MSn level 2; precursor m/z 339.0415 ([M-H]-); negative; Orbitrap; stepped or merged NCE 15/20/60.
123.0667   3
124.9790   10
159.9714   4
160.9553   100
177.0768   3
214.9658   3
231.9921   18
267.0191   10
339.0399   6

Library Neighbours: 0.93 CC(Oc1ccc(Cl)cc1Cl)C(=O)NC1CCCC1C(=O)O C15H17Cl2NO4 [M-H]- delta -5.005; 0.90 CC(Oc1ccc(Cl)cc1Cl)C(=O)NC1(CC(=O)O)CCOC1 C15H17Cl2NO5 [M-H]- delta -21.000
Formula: C14H14Cl2N4O2
Fragments: 267.0191 C11H9Cl2N4-; 124.9790 C6H2ClO-
Smiles: CC(Oc1cc(Cl)ccc1Cl)C(=O)NN=Cc1ccnn1C
Name: 2-(2,5-dichlorophenoxy)-N'-[(E)-(1-methyl-1H-pyrazol-5-yl)methylidene]propanehydrazide
